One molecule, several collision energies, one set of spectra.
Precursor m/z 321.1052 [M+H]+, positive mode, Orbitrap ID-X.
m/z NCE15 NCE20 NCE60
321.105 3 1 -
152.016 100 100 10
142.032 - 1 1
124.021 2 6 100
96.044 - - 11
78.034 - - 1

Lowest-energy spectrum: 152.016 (C7H6NOS+) on top. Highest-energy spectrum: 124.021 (C6H6NS+) on top.
Fragments	152.016 C7H6NOS+; 124.021 C6H6NS+
Formula	C19H16N2OS
Smiles	O=C(CSc1ccccn1)N(c1ccccc1)c1ccccc1
